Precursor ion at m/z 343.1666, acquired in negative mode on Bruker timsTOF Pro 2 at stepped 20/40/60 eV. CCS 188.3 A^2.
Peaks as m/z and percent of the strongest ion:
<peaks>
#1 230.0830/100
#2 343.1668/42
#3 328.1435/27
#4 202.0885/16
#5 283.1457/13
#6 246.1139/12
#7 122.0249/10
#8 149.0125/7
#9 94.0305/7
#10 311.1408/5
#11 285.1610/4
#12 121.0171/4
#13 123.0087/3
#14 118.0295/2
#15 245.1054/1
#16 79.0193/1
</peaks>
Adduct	[M-H]-
Formula	C19H24N2O4
Smiles	COc1ccc(NC(=O)C2C3CCCC32)cc1OCC(=O)NC1CC1
